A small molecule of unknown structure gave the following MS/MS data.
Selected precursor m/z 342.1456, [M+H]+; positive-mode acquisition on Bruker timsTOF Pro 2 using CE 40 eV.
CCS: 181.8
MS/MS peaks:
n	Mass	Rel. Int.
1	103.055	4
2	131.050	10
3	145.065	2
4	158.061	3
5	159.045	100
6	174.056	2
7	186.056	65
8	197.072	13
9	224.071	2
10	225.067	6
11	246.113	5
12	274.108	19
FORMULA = C18H19N3O4
SMILES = COCC1(O)CN(C(=O)c2oc3ccccc3c2Cn2cccn2)C1
